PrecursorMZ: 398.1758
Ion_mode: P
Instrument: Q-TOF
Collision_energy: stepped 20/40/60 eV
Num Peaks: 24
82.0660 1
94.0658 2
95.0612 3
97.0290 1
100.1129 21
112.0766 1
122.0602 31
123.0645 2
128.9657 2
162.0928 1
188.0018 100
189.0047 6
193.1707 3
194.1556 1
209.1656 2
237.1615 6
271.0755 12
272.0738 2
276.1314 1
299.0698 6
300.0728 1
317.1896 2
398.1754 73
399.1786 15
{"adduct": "[M+H]+", "formula": "C18H27N3O5S", "smiles": "O=C(c1cc(S(N)(=O)=O)oc1C)N1CCC(C(=O)N2CCCC(C)C2)CC1"}
